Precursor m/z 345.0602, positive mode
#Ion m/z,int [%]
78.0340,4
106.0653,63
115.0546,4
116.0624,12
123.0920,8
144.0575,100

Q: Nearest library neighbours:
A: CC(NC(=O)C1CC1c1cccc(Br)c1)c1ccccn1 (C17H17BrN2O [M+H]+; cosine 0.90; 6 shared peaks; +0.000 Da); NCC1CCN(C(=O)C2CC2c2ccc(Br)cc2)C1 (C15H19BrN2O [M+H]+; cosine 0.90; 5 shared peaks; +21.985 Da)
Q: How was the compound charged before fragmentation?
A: [M+H]+
Q: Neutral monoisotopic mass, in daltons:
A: 344.0524
Q: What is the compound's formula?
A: C17H17BrN2O
Q: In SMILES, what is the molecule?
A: CC(NC(=O)C1CC1c1ccc(Br)cc1)c1ccccn1
Q: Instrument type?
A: Bruker timsTOF Pro 2
Q: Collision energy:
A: 40 eV
Q: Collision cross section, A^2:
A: 180.6
